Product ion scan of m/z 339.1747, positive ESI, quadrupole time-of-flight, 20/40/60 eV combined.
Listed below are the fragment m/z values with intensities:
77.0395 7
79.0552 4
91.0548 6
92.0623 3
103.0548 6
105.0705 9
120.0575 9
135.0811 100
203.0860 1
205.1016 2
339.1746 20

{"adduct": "[M+H]+", "neutral_mass": "338.1664", "precursor_ion": "C17H27N2O3S+", "diagnostic_ions": "91.0548 = benzyl/tropylium; 77.0395 = phenyl", "formula": "C17H26N2O3S", "groups": "methoxy; tertiary amine; sulfonamide; benzene ring; pyrrolidine", "smiles": "COc1cc(CN2CCC(S(=O)(=O)N3CCCC3)C2)ccc1C"}
